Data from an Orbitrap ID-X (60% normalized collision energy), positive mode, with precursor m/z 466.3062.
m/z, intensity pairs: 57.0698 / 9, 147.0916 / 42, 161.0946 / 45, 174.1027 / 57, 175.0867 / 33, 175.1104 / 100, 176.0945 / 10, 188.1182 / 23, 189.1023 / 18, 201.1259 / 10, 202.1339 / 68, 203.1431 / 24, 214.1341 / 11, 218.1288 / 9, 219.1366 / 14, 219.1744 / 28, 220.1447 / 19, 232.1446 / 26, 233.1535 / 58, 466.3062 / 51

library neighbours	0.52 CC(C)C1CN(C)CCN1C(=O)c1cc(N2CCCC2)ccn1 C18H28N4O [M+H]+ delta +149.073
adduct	[M+H]+
formula	C28H39N3O3
fragments	233.1535 C15H21O2+; 232.1446 C13H18N3O+; 219.1744 C15H23O+; 202.1339 C12H16N3+; 175.1104 C10H13N3+; 174.1027 C10H12N3+; 161.0946 C9H11N3+; 147.0916 C9H11N2+
class	Organic oxygen compounds > Organooxygen compounds > Carbonyl compounds
smiles	Cc1cc2nc(NCCCO)n(CC(=O)c3cc(C(C)(C)C)c(O)c(C(C)(C)C)c3)c2cc1C
